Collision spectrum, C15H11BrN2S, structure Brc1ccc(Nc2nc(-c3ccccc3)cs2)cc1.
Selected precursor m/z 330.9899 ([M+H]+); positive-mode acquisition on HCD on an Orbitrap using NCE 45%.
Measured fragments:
330.9903 282
252.0719 692
251.0640 999
175.0327 21
150.0375 122
150.0246 106
149.0295 299
135.0264 126
134.0185 61
123.0264 36
117.0574 33
106.0652 22
104.0496 83
91.0542 85
